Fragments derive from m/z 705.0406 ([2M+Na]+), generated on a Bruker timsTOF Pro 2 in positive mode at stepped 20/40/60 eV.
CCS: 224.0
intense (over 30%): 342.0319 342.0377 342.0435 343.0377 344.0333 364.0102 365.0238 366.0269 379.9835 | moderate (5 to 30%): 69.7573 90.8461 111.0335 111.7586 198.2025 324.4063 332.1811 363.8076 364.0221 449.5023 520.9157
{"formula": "C14H16BrNO4", "smiles": "COc1ccc(CCC(=O)NC2(C(=O)O)CC2)cc1Br"}
